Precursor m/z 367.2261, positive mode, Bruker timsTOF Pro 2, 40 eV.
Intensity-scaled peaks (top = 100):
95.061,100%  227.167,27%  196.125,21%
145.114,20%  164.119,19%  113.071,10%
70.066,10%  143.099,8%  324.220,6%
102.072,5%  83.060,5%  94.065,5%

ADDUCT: [M+H]+
NEUTRAL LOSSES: CHNO (isocyanic acid) to 324.220
FORMULA: C17H27FN6O2
SMILES: CN(CC1CC(F)CN1Cc1nccn1C)C(=O)C1CCCN1C(N)=O
